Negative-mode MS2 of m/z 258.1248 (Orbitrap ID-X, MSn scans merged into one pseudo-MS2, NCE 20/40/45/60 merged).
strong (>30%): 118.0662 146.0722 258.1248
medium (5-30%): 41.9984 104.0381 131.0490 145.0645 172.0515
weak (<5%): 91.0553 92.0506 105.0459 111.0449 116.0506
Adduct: [M-H]-. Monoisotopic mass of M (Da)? 259.1321. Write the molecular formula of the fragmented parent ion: C14H16N3O2-. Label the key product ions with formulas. 172.0515 C9H6N3O-, 146.0722 C8H8N3-, 131.0490 C7H5N3-. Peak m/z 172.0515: C9H6N3O-. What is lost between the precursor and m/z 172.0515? C5H10O. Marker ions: 41.9984 = cyanate. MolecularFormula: C14H17N3O2. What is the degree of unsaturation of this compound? 8. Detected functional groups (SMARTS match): amide; benzene ring; pyrazole. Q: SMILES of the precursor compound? Cc1[nH]nc2cc(NC(=O)C3CCOCC3)ccc12.
